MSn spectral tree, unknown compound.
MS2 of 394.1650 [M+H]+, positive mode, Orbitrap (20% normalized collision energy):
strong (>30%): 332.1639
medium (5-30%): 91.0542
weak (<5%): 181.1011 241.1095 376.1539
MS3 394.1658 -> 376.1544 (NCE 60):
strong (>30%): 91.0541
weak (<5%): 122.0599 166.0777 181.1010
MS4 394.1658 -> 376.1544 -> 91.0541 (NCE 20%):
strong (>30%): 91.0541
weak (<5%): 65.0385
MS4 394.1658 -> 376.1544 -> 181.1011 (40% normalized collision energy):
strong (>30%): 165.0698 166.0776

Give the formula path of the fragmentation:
C23H24NO5+ -(H2O)-> C23H22NO4+ -(C16H15NO4)-> C7H7+
formula	C23H23NO5
smiles	NC(C(=O)O)C(O)c1ccc(OCc2ccccc2)c(OCc2ccccc2)c1
